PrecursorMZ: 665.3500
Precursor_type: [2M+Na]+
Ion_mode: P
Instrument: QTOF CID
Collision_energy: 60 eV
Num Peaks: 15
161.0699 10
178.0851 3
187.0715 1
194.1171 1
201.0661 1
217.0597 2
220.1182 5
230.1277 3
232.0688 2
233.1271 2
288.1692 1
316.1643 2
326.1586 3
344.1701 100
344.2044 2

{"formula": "C15H23N5O3", "rdbe": "7", "groups": "amide; alcohol", "smiles": "CCC(NC(=O)c1nnn(Cc2cc(C)no2)c1C)C(C)(C)O"}
